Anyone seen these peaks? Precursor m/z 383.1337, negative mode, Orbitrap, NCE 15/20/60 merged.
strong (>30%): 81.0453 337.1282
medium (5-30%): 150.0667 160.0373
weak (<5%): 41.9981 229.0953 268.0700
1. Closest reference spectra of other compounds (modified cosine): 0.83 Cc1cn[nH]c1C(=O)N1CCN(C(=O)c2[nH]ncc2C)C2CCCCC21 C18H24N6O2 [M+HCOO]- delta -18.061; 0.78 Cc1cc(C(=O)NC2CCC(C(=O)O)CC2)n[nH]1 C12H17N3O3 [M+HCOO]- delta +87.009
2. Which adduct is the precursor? [M+HCOO]-
3. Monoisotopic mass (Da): 338.1354
4. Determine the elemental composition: C16H17F3N4O
5. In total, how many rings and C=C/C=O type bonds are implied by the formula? 9
6. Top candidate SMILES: Cc1ncc(C(=O)N2CCN(c3cccc(C(F)(F)F)c3)CC2)[nH]1
7. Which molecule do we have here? 1-(2-methyl-1H-imidazole-4-carbonyl)-4-[3-(trifluoromethyl)phenyl]piperazine
